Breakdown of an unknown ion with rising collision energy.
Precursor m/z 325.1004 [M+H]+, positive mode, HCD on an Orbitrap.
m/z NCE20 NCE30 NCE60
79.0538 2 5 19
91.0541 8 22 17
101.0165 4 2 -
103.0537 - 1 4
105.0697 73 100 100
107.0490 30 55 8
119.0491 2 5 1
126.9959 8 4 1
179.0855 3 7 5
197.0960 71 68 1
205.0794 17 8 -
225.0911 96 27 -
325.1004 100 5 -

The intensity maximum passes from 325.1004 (C18H17N2O2S+) at low energy to 105.0697 (C8H9+) at high energy.
- Formula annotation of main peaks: 225.0911 C15H13O2+, 205.0794 C11H13N2S+, 197.0960 C14H13O+, 107.0490 C7H7O+, 105.0697 C8H9+, 91.0541 C7H7+, 79.0538 C6H7+
- Proposed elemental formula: C18H16N2O2S
- Best-matching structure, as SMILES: O=C(Nc1nccs1)c1ccccc1OCCc1ccccc1
